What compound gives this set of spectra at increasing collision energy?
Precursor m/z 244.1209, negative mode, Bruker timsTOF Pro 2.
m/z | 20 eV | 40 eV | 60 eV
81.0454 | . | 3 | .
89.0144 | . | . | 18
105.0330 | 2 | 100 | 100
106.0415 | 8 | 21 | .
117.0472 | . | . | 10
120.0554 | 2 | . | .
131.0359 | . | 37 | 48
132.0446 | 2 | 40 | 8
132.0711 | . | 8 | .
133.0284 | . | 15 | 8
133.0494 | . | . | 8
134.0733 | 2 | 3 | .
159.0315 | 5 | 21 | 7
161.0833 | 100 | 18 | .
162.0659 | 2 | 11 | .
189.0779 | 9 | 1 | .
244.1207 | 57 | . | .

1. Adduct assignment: [M-H]-
2. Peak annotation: 161.0833 C8H9N4-; 159.0315 C7H3N4O-; 133.0284 C6H3N3O-; 131.0359 C6H3N4-; 106.0415 C5H4N3-
3. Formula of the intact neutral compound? C12H15N5O
4. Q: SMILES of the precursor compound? CCn1cc(-c2n[nH]cc2C(=O)NC2CC2)cn1
5. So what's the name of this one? N-cyclopropyl-1'-ethyl-1H,1'H-[3,4'-bipyrazole]-4-carboxamide
